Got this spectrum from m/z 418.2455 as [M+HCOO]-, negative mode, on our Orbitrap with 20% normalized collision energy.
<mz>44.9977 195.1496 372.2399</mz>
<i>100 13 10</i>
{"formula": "C20H31N5O2", "precursor_ion": "C21H32N5O4-", "fragments": "372.2399 C20H30N5O2-; 195.1496 C11H19N2O-", "neutral_losses": "CH2O2 (formic acid from the adduct) to 372.2399", "groups": "amide; urea; piperazine; imidazole", "smiles": "CC(=O)N1CCN(C(=O)NCc2cnc3n2CCCC3)CC12CCCCC2"}
